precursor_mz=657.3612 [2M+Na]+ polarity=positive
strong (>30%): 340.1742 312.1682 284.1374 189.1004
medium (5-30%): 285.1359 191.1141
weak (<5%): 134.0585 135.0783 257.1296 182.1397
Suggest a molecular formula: C16H23N5O2. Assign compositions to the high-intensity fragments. 340.1742 C16H23N5NaO2+; 189.1004 C9H14N2NaO+; 134.0585 C6H9NNaO+. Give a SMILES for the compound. CN1CCC2(CCN(C(=O)Cn3cc(C4CC4)nn3)CC2)C1=O. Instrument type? Bruker timsTOF Pro 2. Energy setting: 60 eV. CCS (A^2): 242.2.
